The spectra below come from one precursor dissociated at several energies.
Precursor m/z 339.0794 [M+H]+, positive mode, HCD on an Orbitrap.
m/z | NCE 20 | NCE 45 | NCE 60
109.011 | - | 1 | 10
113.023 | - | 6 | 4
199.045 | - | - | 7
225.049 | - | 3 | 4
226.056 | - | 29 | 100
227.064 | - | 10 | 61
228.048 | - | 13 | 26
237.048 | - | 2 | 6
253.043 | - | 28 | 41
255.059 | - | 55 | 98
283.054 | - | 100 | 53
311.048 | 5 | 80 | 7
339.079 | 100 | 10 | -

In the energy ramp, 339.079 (C18H15N2O3S+) starts as the base peak and 226.056 (C13H10N2S+) ends as it.
Question: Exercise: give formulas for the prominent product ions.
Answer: 311.048 C16H11N2O3S+; 283.054 C15H11N2O2S+; 255.059 C14H11N2OS+; 253.043 C14H9N2OS+; 227.064 C13H11N2S+; 226.056 C13H10N2S+
Question: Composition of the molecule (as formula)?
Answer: C18H14N2O3S
Question: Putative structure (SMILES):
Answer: O=C(Nc1ccc(-c2nc3ccccc3s2)cc1)C1=COCCO1
